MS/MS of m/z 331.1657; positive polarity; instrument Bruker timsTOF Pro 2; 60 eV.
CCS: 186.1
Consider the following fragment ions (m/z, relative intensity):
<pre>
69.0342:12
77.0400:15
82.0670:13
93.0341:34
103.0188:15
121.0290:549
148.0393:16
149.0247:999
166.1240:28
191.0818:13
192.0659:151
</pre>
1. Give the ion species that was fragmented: [M+H]+
2. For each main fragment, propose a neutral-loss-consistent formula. 192.0659 C10H10NO3+, 149.0247 C8H5O3+, 121.0290 C7H5O2+
3. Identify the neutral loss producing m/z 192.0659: C8H13NO
4. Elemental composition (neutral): C18H22N2O4
5. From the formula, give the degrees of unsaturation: 9
6. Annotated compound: 3-(4-cyclopropanecarbonyl-2,2-dimethylpiperazine-1-carbonyl)benzoic acid
7. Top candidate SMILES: CC1(C)CN(C(=O)C2CC2)CCN1C(=O)c1cccc(C(=O)O)c1
